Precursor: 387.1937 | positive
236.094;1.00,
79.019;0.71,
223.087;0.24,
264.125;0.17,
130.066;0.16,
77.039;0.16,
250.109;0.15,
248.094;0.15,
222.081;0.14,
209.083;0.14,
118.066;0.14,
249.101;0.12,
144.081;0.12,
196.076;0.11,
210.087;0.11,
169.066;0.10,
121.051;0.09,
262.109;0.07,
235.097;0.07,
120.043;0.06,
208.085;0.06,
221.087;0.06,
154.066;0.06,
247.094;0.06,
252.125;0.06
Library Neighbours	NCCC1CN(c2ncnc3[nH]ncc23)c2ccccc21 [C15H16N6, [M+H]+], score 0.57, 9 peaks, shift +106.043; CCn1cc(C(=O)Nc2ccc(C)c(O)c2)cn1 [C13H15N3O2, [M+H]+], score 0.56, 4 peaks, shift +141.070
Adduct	[M+H]+
Formula	C22H22N6O
Fragments	236.094 C13H10N5+, 223.087 C14H11N2O+, 79.019 C5H3O+
Smiles	O=C(C#CC1CCC1)NCCC1CN(c2ncnc3[nH]ncc23)c2ccccc21
Instrument	Bruker timsTOF Pro 2
Collision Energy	60 eV
Ccs	202.8
